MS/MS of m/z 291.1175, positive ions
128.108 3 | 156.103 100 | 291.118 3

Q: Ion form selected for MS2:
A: [M+H]+
Q: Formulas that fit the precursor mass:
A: C8H18N8S2 (+2.2 ppm), C13H12F2N6 (+3.7 ppm), C11H18N2O7 (-4.1 ppm), C15H18N2O2S (+4.6 ppm), C10H19ClN6S (+7.5 ppm); 41 CHNOPSFCl formulas within 10 ppm
Q: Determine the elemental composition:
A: C15H18N2O2S
Q: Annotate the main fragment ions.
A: 156.103 C8H14NO2+, 128.108 C7H14NO+
Q: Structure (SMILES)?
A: CCC(C(=O)O)N1CCCC1c1nc2ccccc2s1
Q: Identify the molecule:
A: 2-[2-(1,3-benzothiazol-2-yl)pyrrolidin-1-yl]butanoic acid
Q: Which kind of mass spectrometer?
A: Bruker timsTOF Pro 2
Q: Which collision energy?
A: 20 eV
